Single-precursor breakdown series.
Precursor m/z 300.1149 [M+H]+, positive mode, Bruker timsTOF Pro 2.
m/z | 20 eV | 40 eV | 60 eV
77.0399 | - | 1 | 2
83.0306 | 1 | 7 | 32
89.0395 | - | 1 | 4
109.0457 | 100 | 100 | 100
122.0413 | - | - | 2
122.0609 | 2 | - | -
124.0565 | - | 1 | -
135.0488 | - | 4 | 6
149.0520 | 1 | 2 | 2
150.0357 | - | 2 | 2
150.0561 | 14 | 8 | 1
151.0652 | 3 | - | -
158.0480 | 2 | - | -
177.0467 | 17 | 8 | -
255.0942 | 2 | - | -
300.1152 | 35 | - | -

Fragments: 177.0467 C9H6FN2O+; 109.0457 C7H6F+
Formula: C16H14FN3O2
Smiles: o1nc(Cc2ccccc2F)nc1-c1noc2c1CCCC2
Name: 3-{3-[(2-fluorophenyl)methyl]-1,2,4-oxadiazol-5-yl}-4,5,6,7-tetrahydro-1,2-benzoxazole
